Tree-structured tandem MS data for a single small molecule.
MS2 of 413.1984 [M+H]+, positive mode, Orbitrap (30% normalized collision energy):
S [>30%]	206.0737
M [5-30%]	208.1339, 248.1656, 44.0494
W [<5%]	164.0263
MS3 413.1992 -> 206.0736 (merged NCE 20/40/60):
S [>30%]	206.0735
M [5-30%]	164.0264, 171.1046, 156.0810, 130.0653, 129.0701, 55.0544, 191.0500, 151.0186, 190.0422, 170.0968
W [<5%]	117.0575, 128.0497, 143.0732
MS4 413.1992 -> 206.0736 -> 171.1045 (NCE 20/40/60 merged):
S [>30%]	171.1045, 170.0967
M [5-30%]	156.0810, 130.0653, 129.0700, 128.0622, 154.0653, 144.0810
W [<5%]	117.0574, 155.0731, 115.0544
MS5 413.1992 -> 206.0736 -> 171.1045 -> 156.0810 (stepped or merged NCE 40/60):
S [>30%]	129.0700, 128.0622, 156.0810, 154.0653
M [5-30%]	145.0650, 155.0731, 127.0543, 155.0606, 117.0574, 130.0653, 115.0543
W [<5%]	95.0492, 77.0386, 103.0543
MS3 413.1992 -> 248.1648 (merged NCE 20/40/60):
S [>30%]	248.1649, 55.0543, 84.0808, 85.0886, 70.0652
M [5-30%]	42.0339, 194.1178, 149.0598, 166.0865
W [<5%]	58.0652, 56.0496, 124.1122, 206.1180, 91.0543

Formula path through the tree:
C24H30ClN2O2+ -(C12H17NO2)-> C12H13ClN+ -(Cl)-> C12H13N+ -(CH3)-> C11H10N+
C24H30ClN2O2+ -(C9H8ClN)-> C15H22NO2+
Formula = C24H29ClN2O2
Smiles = CC(C)(Cc1c[nH]c2ccc(Cl)cc12)NCCOc1ccccc1OCC1CC1
